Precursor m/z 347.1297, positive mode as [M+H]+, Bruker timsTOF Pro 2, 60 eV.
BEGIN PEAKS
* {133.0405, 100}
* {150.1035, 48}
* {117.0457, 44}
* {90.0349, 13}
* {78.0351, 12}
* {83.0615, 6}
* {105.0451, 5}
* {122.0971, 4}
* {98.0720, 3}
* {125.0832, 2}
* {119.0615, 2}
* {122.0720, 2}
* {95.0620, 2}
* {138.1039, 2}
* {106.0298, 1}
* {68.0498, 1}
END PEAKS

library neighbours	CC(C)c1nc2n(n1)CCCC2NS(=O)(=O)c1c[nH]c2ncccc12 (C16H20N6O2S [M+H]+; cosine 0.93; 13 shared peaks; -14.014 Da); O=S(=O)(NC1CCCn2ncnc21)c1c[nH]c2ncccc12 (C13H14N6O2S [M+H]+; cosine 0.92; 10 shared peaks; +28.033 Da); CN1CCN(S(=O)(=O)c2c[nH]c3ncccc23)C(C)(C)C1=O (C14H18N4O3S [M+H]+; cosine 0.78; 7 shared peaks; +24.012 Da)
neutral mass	346.1212
candidate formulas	C14H22F4O3S (-0.4 ppm), C15H18N6O2S (+3.5 ppm), C19H22O4S (-4.2 ppm), C10H18F4N6OS (+7.3 ppm); 87 CHNOPSFCl formulas within 10 ppm
formula	C15H18N6O2S
fragments	150.1035 C8H12N3+; 117.0457 C7H5N2+; 105.0451 C6H5N2+
smiles	CCc1nc2n(n1)CCCC2NS(=O)(=O)c1c[nH]c2ncccc12
